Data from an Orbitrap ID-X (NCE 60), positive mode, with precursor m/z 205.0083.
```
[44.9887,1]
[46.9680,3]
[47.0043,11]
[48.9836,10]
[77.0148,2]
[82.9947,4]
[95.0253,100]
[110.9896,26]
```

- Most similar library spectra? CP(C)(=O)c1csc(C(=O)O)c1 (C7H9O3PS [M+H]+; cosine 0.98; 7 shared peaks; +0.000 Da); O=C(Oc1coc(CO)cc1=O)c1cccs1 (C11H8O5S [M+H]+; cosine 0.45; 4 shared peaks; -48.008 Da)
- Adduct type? [M+H]+
- How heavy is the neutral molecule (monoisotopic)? 204.0010
- Which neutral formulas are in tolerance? C7H9O3PS (+0.1 ppm), C6H3ClF2N4 (-2.0 ppm), C3H10Cl2N4S (+3.4 ppm); 7 CHNOPSFCl formulas within 5 ppm
- So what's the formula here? C7H9O3PS
- Which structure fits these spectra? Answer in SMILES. CP(C)(=O)c1ccc(C(=O)O)s1
